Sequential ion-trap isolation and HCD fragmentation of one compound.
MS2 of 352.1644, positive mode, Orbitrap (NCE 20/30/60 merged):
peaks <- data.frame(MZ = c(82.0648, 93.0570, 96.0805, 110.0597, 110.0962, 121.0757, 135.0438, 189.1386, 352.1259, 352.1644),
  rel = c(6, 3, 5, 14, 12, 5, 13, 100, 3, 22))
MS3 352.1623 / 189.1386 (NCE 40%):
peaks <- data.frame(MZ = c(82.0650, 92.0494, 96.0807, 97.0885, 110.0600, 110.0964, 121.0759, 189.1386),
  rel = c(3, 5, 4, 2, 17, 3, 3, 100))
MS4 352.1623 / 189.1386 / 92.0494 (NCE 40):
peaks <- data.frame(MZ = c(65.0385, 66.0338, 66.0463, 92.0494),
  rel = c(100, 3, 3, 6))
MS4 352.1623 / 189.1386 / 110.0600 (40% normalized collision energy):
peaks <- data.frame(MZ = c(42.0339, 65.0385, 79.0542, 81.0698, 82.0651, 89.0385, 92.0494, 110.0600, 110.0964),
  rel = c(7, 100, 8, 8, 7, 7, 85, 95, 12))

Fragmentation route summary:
C18H21F3N3O+, minus C6H4F3NO gives C12H17N2+, minus C6H11N gives C6H6N+
ADDUCT	[M+H]+
FORMULA	C18H20F3N3O
SMILES	FC(F)(F)c1cccc(OCC2CCN(Cc3ccccn3)CC2)n1
NAME	2-({1-[(pyridin-2-yl)methyl]piperidin-4-yl}methoxy)-6-(trifluoromethyl)pyridine
